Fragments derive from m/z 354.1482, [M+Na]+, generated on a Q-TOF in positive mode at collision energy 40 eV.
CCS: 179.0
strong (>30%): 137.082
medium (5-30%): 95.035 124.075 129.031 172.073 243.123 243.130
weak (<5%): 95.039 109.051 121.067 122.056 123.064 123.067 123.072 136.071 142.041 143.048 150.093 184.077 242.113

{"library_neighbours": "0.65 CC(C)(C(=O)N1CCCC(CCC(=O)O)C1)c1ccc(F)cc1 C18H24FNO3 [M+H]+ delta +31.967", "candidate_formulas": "C12H28ClFN3O2P (-0.6 ppm), C19H22FNO3 (+1.8 ppm), C19H25NO2S (-4.9 ppm), C12H25N7S2 (-7.0 ppm), C13H27ClFNO5 (+8.5 ppm); 41 CHNOPSFCl formulas within 10 ppm", "formula": "C19H22FNO3", "fragments": "243.123 C13H18NNaO2+, 172.073 C9H11NNaO+, 137.082 C6H12NNaO+, 136.071 C6H11NNaO+, 129.031 C7H6NaO+, 124.075 C7H10NO+, 122.056 C5H9NNaO+, 95.035 C3H6NNaO+", "smiles": "c1cccc(O)c1CCN(C)C(=O)C(C)(C)Oc1ccc(F)cc1"}
